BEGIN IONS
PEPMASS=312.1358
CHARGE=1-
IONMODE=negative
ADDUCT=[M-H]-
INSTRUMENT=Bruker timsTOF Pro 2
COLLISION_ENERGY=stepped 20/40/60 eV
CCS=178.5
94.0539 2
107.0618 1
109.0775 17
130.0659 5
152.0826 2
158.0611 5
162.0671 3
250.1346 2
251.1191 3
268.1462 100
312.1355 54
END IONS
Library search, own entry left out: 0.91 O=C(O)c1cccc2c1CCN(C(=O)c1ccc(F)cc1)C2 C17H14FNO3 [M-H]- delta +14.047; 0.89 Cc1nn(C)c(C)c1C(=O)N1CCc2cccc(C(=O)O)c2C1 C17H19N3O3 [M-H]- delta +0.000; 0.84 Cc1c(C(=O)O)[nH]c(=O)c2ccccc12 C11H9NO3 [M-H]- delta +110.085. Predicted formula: C17H19N3O3. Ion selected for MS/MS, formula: C17H18N3O3-. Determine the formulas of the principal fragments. 268.1462 C16H18N3O-, 158.0611 C10H8NO-, 130.0659 C9H8N-, 109.0775 C6H9N2-. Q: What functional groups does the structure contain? carboxylic acid, amide, benzene ring, pyrazole. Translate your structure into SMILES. O=C(c1c(C)nn(C)c1C)N1Cc2ccccc2CC1C(=O)O.
